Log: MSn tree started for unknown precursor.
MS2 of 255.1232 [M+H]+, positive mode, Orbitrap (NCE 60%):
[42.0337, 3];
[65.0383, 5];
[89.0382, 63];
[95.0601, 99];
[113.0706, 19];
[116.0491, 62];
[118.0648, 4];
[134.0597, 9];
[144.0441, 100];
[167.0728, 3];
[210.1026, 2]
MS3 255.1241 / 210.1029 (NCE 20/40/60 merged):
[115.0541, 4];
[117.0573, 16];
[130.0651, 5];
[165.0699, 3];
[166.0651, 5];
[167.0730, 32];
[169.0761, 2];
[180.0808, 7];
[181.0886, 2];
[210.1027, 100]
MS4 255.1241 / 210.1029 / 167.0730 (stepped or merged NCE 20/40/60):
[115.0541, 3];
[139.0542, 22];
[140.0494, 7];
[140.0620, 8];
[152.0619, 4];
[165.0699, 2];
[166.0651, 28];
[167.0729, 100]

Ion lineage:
C14H15N4O+, minus CH3NO gives C13H12N3+, minus CH3N2 gives C12H9N+
1. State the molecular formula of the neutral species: C14H14N4O
2. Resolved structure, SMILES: c1c(CNC(=O)c2cc3ccccc3[nH]2)n[nH]c1C
